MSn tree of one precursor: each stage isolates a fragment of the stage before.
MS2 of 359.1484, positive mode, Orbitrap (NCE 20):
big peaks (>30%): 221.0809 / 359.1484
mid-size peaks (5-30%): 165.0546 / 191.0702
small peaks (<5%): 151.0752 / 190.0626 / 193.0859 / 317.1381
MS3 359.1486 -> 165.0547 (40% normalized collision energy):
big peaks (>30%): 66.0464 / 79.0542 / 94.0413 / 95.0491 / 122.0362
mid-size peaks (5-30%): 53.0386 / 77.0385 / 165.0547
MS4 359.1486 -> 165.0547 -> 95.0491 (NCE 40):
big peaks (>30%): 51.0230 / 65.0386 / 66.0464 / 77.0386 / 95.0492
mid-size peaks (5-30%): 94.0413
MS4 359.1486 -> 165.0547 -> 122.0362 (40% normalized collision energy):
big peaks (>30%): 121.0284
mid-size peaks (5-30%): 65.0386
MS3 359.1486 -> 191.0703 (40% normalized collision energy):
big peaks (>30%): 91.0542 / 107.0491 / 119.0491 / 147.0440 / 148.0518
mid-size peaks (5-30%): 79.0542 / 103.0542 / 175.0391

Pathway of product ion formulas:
C20H23O6+ -(C11H14O3)-> C9H9O3+ -(C3H2O2)-> C6H7O+
C20H23O6+ -(C11H14O3)-> C9H9O3+ -(C2H3O)-> C7H6O2+
C20H23O6+ -(C9H12O3)-> C11H11O3+
What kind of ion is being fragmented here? [M+H]+
What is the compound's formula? C20H22O6
Please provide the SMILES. c1(OC)cc(C(=O)C=Cc2cc(OC)c(OC)c(OC)c2)ccc1OC
Best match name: MD2-IN-1
